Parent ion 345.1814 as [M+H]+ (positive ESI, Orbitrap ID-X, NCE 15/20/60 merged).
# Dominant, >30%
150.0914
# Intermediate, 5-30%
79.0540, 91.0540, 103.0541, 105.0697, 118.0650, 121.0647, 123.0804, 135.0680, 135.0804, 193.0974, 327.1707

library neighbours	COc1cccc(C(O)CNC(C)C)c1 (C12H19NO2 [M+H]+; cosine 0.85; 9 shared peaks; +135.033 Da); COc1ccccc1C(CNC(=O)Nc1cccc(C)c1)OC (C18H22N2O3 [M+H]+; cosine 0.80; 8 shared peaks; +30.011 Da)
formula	C19H24N2O4
diagnostic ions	91.0540 = benzyl/tropylium
smiles	COc1cccc(C(O)CNC(=O)NC(C)c2cccc(OC)c2)c1
